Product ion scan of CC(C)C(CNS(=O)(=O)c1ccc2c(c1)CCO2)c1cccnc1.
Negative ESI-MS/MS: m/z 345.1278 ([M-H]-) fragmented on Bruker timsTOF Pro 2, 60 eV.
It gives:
198.024 5 C8H8NO3S-; 183.010 4; 134.101 8; 118.067 100 C8H8N-; 117.037 3; 116.050 38 C8H6N-
